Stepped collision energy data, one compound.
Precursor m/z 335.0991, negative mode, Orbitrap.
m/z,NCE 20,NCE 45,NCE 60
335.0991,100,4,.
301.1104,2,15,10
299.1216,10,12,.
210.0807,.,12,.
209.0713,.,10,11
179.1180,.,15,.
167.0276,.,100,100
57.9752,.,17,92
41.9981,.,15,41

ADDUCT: [M-H]-
FRAGMENTS: 299.1216 C17H19N2OS-; 179.1180 C10H15N2O-; 41.9981 CNO-
FORMULA: C17H21ClN2OS
SMILES: CCCCCc1c(C)[nH]c(SCc2ccccc2Cl)nc1=O
